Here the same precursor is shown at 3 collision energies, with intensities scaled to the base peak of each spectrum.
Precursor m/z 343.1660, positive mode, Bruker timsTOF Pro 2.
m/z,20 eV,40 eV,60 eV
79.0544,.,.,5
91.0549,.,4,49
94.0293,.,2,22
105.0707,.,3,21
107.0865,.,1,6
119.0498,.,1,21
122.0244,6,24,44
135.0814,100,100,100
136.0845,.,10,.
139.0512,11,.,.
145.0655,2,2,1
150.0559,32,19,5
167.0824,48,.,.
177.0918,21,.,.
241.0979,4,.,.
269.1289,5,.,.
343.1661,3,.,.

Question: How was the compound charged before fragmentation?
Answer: [M+H]+
Question: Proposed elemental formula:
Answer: C19H22N2O4
Question: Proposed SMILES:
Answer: CCOc1ncccc1C(=O)NC(CC(=O)OC)c1ccc(C)cc1
